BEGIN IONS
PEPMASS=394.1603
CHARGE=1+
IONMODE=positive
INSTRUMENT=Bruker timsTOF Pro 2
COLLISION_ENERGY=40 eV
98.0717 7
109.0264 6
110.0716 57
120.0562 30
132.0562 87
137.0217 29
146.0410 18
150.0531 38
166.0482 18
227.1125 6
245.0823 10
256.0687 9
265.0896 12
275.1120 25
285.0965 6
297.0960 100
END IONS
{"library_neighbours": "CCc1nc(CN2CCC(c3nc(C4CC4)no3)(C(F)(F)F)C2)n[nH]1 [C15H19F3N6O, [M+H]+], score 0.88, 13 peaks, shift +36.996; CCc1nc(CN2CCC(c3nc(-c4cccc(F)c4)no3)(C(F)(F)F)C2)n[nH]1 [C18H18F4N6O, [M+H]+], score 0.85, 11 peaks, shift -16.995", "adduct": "[M+H]+", "candidate_formulas": "C19H22ClF2N5 (-0.4 ppm), C17H18F3N7O (+1.3 ppm), C11H23ClF3N7O3 (+6.9 ppm); 115 CHNOPSFCl formulas within 10 ppm", "formula": "C17H18F3N7O", "smiles": "CCc1nc(CN2CCC(c3nc(-c4ccncc4)no3)(C(F)(F)F)C2)n[nH]1"}
